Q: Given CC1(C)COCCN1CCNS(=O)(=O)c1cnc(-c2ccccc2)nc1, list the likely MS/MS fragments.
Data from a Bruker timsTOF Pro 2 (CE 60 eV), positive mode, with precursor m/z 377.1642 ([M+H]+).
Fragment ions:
# ProductMz  INTENSITY  Ion
77.0396  26  C6H5+
85.0771  65  C4H9N2+
104.0503  254
128.0505  537
143.0611  51
155.0611  1000  C10H7N2+
157.0755  81
183.0677  25
219.0227  26
221.0386  67
262.0651  30  C12H12N3O2S+
Ion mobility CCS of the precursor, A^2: 193.0
